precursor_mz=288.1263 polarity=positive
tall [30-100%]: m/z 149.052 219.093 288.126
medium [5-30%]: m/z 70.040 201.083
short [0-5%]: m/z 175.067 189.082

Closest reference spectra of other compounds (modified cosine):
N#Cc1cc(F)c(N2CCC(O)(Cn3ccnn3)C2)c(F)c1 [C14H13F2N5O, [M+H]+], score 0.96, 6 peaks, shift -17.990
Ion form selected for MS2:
[M+H]+
Neutral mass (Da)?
287.1182
Give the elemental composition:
C14H14FN5O
Composition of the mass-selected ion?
C14H15FN5O+
Which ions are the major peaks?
219.093 C12H12FN2O+; 201.083 C12H10FN2+; 149.052 C8H6FN2+
2D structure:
N#Cc1ccc(N2CCC(O)(Cn3ccnn3)C2)c(F)c1
MS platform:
Bruker timsTOF Pro 2
CE:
20 eV
Collision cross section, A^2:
172.4
